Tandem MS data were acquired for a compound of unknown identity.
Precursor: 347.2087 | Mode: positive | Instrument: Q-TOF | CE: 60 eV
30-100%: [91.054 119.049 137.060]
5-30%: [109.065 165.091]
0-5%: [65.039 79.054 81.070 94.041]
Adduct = [M+H]+
Precursor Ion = C18H27N4O3+
Fragments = 165.091 C10H13O2+, 137.060 C8H9O2+, 119.049 C8H7O+, 109.065 C7H9O+, 91.054 C7H7+
Formula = C18H26N4O3
Rdbe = 8
Smiles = CCOc1ccc(C(C)NC(=O)c2c(C)nn(C)c2N)cc1OCC
